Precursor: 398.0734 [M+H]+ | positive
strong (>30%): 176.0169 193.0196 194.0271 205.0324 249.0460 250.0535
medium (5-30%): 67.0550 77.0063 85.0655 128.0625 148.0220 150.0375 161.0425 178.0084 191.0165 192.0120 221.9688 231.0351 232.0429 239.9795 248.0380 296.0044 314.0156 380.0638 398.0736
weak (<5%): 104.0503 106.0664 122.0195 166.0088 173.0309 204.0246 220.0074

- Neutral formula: C17H19NO6S2
- SMILES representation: C(=O)(Nc1ccc2sc(C(=O)O)cc2c1)C(C)S(=O)(=O)C1CCOCC1
- Proposed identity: 5-[2-(oxane-4-sulfonyl)propanamido]-1-benzothiophene-2-carboxylic acid
- Instrument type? Bruker timsTOF Pro 2
- CE: 20/40/60 eV combined
- Collision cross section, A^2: 196.9
